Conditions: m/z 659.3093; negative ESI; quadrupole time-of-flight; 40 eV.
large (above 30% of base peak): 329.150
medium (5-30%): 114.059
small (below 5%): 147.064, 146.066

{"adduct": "[2M-H]-", "formula": "C18H22N2O4", "fragments": "329.150 C18H21N2O4-", "smiles": "O=C(O)C1CCN(C(=O)CCCN2C(=O)CCc3ccccc32)C1"}
